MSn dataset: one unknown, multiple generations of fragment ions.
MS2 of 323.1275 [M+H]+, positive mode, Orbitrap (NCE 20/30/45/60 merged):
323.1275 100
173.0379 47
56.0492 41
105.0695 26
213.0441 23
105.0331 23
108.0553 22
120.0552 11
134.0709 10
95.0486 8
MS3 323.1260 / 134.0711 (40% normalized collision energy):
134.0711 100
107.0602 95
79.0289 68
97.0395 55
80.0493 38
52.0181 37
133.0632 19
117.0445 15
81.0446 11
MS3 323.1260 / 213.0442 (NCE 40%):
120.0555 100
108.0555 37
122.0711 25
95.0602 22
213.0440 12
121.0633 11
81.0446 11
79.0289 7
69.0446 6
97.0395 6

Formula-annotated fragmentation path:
C13H19N6O2S+, minus C6H11N3O2S gives C7H8N3+
C13H19N6O2S+, minus C6H10N2 gives C7H9N4O2S+
Give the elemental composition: C13H18N6O2S. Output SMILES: Cc1nn(C)c(C)c1S(=O)(=O)NC1CN(c2cnccn2)C1. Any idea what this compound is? 1,3,5-trimethyl-N-[1-(pyrazin-2-yl)azetidin-3-yl]-1H-pyrazole-4-sulfonamide.
